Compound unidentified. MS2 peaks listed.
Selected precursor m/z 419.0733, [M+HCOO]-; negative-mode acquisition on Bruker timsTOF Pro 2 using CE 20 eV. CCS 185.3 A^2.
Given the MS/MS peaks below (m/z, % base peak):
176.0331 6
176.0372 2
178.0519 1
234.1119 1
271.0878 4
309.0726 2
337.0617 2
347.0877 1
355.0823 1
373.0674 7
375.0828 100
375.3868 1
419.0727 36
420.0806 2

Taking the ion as [M+HCOO]-, the neutral mass is 419.0733 - 44.9982 = 374.0751 Da.
Mass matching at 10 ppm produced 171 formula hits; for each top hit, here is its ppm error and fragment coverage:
C13H19ClN6OS2 +0.2 ppm, 98%
C12H11N10O3P -0.6 ppm, 98%
C11H12F6N6S +0.7 ppm, 98%
C15H16F2N2O5S +0.8 ppm, 98%
C13H11ClN10O2 -1.1 ppm, 98%
Same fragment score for C15H16F2N2O5S and C12H11N10O3P; reported formula C15H16F2N2O5S (error +0.8 ppm, RDBE 8).
Working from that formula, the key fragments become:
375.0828 C15H17F2N2O5S-, loss of CO2
373.0674 C15H15F2N2O5S-, loss of formic acid from the adduct (CH2O2)
Conclusion: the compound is CN1C(=O)c2ccc(S(=O)(=O)N3CCC(F)(F)C(CO)C3)cc2C1=O, formula C15H16F2N2O5S.
